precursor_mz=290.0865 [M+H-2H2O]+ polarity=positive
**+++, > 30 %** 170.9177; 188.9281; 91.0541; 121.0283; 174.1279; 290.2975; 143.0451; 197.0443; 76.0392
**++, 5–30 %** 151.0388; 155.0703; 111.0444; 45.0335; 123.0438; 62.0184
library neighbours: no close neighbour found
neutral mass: 325.1009
candidate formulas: C10H20ClF4N3S (+0.3 ppm), C11H19NO10 (-1.7 ppm), C8H19F4N5S2 (-4.5 ppm); 27 CHNOPSFCl formulas within 5 ppm
formula: C11H19NO10
fragments: 197.0443 C9H9O5+; 111.0444 C6H7O2+; 76.0392 C2H6NO2+
rdbe: 3
class: Carbohydrates and carbohydrate conjugates
np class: Carbohydrates; Aminosugars and aminoglycosides
smiles: O=C(CO)NC1C(O)CC(O)(C(=O)O)OC1C(O)C(O)CO
name: 3,5-Dideoxy-5-((Hydroxyacetyl)amino)-D-glycero-D-galacto-2-nonulosonic Acid
main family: Hominidae
instrument: Orbitrap ID-X
collision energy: 30% (normalized)
